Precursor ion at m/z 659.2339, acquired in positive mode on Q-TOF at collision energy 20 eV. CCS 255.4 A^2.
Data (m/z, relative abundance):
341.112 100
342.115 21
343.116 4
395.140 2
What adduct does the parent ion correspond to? [2M+Na]+
Formula: C16H18N2O5
